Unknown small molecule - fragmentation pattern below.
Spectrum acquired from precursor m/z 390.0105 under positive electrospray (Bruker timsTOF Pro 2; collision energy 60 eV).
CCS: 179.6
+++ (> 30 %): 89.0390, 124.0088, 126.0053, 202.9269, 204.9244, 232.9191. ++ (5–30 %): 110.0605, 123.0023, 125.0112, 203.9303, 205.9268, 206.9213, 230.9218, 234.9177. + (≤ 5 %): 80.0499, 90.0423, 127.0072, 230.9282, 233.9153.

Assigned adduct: [M+H]+. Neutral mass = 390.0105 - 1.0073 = 389.0032 Da.
The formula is C15H17BrClNO4 (+0.7 ppm, RDBE 7).
Main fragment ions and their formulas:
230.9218 C8H5BrClO+, loss of C7H13NO3
202.9269 C7H5BrCl+, loss of C8H13NO4
124.0088 C7H5Cl+, loss of C8H13BrNO4
123.0023 C7H4Cl+, loss of C8H14BrNO4
89.0390 C7H5+, loss of C8H13BrClNO4
These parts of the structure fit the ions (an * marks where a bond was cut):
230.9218 *C(=O)c1cc(C)c(Br)c(Cl)c1
202.9269 *c1cc(C)c(Br)c(Cl)c1
124.0088 *c1cc(C)c(*)c(Cl)c1
123.0023 *c1cc(C)c(*)c(Cl)c1
Everything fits COCC1(C(=O)O)CCN(C(=O)c2cc(C)c(Br)c(Cl)c2)C1, a C15H17BrClNO4 molecule.
